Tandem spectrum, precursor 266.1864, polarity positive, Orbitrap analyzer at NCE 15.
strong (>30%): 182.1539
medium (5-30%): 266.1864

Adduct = [M+H]+
Formula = C14H23N3O2
Fragments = 182.1539 C11H20NO+
Smiles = COC1CC(c2nnc(C)o2)N(CC2CCCC2)C1
